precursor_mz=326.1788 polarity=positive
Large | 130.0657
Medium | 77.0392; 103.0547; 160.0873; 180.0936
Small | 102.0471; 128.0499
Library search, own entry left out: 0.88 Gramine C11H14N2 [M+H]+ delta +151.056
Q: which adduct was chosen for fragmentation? [M+H]+
Formula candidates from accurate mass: C17H27NO3S (+1.1 ppm), C17H25ClFN3 (-1.8 ppm), C18H20FN5 (+3.8 ppm); 25 CHNOPSFCl formulas within 10 ppm
Give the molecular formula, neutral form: C18H20FN5
Can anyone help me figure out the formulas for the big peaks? 180.0936 C9H11FN3+, 160.0873 C9H10N3+, 130.0657 C9H8N+, 77.0392 C6H5+
Are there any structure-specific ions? 77.0392 = phenyl
Does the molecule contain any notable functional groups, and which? secondary amine, benzene ring, indole, pyrrolidine
Annotated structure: FC1CC(CNCc2cccc3[nH]ccc23)N(c2cccnn2)C1
Name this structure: {[(2S,4S)-4-fluoro-1-(pyridazin-3-yl)pyrrolidin-2-yl]methyl}[(1H-indol-4-yl)methyl]amine
MS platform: Bruker timsTOF Pro 2
Which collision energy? 60 eV
